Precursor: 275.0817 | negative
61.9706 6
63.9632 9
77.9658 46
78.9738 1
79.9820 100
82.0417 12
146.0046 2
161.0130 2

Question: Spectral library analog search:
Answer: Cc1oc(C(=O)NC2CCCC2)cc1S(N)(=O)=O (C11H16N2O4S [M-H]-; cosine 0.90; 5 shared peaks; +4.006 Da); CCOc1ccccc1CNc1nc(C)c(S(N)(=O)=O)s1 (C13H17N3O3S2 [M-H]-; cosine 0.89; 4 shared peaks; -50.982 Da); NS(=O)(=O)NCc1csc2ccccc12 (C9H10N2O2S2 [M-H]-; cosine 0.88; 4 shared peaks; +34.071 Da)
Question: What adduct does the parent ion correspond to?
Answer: [M-H]-
Question: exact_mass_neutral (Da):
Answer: 276.0892
Question: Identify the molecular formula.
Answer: C9H16N4O4S
Question: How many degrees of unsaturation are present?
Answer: 4
Question: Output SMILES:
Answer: CCC(C)C(NS(=O)(=O)c1cnn(C)n1)C(=O)O
Question: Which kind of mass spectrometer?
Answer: Bruker timsTOF Pro 2
Question: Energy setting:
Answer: 60 eV
Question: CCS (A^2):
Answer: 159.1
